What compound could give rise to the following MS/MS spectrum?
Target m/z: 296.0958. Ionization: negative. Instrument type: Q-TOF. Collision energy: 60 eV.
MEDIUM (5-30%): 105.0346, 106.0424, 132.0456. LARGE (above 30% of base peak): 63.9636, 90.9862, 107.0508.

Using [M-H]-, the arithmetic 296.0958 + 1.0073 gives 297.1031 Da for M.
33 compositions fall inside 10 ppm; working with C14H19NO4S (-1.4 ppm; RDBE 6).
Top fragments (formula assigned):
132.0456 C8H6NO-, loss of C6H12O3S
107.0508 C7H7O-, loss of C7H11NO3S
106.0424 C7H6O-, loss of C7H12NO3S
105.0346 C7H5O-, loss of C7H13NO3S
90.9862 C2H3O2S-, loss of C12H15NO2
63.9636 O2S-, loss of C14H18NO2
Putative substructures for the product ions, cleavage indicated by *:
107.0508 *c1cc(C)ccc1O
106.0424 *c1cc(C)ccc1O
105.0346 *c1cc(C)ccc1O
Annotation: Cc1ccc(O)c(C(=O)N2CCC(C)S(=O)(=O)CC2)c1, C14H19NO4S
